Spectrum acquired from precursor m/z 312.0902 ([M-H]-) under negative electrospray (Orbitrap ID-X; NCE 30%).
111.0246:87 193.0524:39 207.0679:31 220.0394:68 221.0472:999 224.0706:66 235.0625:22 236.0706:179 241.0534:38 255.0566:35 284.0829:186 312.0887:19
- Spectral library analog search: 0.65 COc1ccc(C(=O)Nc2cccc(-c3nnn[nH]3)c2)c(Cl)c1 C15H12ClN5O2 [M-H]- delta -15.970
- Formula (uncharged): C15H12FN5O2
- Assign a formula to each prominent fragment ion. 224.0706 C14H10NO2-, 111.0246 C6H4FO-
- What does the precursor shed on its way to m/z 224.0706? CHFN4
- Propose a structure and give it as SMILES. c1ccc(-c2nn[nH]n2)cc1NC(=O)c1ccc(OC)cc1F
